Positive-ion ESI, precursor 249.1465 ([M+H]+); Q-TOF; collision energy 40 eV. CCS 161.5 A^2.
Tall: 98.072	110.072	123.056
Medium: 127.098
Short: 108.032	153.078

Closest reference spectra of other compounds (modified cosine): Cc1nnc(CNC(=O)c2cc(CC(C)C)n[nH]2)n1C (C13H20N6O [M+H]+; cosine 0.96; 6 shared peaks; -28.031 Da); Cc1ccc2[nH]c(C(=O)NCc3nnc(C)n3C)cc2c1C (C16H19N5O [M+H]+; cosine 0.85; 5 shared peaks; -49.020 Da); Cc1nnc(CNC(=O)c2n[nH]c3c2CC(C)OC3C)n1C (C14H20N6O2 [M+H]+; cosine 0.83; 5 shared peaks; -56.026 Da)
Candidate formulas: C13H19F3O (+1.7 ppm), C11H16N6O (+2.7 ppm), C13H22F2S (-7.3 ppm), C10H20N2O5 (+8.1 ppm), C15H20O3 (-8.1 ppm); 11 CHNOPSFCl formulas within 10 ppm
Molecular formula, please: C11H16N6O
Fragment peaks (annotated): 127.098 C5H11N4+; 123.056 C6H7N2O+; 110.072 C5H8N3+; 98.072 C4H8N3+
Substructures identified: amide; pyrazole
Structural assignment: CCc1cc(C(=O)NCc2nnc(C)n2C)[nH]n1
